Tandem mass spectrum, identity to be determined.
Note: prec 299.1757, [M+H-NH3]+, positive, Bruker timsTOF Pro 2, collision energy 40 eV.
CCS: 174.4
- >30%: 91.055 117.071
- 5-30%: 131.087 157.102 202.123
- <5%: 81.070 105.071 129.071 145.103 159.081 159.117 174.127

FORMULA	C18H25N3O2
SMILES	C1CC(Cc2ccccc2)CCN1C(=O)N1CCCC1C(N)=O
